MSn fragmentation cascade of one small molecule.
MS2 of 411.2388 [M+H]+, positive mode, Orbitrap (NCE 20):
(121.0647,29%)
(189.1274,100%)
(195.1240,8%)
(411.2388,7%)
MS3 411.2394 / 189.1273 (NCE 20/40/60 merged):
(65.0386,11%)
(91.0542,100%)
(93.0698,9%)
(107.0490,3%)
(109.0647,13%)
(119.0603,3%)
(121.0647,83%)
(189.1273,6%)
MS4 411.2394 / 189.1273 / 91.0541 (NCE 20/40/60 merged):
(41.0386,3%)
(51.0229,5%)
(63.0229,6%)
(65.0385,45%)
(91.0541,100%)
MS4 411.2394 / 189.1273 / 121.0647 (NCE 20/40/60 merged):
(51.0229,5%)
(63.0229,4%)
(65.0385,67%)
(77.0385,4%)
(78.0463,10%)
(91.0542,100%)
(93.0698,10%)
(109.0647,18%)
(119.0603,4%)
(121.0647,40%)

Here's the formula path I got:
C23H31N4O3+, minus C10H14N4O2 gives C13H17O+, minus C6H10O gives C7H7+
C23H31N4O3+, minus C10H14N4O2 gives C13H17O+, minus C5H8 gives C8H9O+
formula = C23H30N4O3
smiles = COc1ccccc1C1(C(=O)NC2CCCN(c3ccn(C)n3)C2=O)CCCCC1
